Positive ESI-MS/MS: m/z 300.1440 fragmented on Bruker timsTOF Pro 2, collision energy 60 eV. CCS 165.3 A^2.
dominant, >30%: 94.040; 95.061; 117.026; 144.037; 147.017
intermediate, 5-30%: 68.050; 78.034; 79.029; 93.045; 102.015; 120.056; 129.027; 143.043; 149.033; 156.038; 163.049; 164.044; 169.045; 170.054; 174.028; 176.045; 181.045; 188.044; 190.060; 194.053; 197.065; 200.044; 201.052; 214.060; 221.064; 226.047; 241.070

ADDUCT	[M+H]+
FORMULA	C13H16F3N5
RDBE	7
SMILES	Cc1nn(C(C)C)c(C)c1Nc1nccc(C(F)(F)F)n1
